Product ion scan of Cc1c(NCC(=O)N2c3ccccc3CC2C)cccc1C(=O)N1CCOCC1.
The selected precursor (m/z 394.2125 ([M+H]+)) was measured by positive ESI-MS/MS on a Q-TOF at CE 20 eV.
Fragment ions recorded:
[134.097, 29](C9H12N+) [233.130, 100](C13H17N2O2+) [307.145, 11](C19H19N2O2+) [394.214, 59](C23H28N3O3+)
Collision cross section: 206.6
